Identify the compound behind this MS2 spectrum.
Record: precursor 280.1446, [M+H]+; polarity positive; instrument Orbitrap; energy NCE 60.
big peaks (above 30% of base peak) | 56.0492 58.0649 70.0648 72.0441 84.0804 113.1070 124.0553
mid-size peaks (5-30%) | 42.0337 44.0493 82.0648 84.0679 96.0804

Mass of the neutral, [M+H]+ basis: 280.1446 - 1.0073 = 279.1373 Da
How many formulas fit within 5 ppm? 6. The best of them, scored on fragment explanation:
C17H17N3O +0.6 ppm, 92%
C7H15F2N9O +2.0 ppm, 100%
C9H21N5O3S +2.9 ppm, 100%
C14H18FN3O2 -3.5 ppm, 100%
Both C14H18FN3O2 and C7H15F2N9O account for the product ions equally. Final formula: C14H18FN3O2 (-3.5 ppm, RDBE 7).
Observed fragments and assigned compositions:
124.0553 C7H7FN+, loss of C7H12N2O2
113.1070 C6H13N2+, loss of C8H6FNO2
84.0804 C5H10N+, loss of C9H9FN2O2
72.0441 C3H6NO+, loss of C11H13FN2O
70.0648 C4H8N+, loss of C10H11FN2O2
58.0649 C3H8N+, loss of C11H11FN2O2
56.0492 C3H6N+, loss of C11H13FN2O2
Structural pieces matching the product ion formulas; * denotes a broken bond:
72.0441 *CCNC(*)=O
The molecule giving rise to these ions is CCC1C(=O)NCCN1CC(=O)Nc1cccc(F)c1 (C14H18FN3O2).
